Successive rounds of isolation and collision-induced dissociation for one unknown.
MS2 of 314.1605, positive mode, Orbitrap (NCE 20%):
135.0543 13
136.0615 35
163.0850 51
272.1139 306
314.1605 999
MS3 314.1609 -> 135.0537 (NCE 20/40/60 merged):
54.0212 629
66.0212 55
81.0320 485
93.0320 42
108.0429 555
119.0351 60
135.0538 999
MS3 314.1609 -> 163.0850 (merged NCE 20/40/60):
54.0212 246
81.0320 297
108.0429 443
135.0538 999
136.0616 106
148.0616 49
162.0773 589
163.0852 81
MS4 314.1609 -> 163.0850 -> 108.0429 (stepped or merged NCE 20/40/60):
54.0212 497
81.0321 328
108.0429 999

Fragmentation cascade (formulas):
C16H20N5O2+ -(C11H15O2)-> C5H5N5+
C16H20N5O2+ -(C9H11O2)-> C7H9N5+ -(C3H5N)-> C4H4N4+
ADDUCT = [M+H]+
FORMULA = C16H19N5O2
SMILES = c1(OC(C)C)ccc(OCCn2cnc3c(N)ncnc32)cc1
NAME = 9-{2-[4-(propan-2-yloxy)phenoxy]ethyl}-9H-purin-6-amine
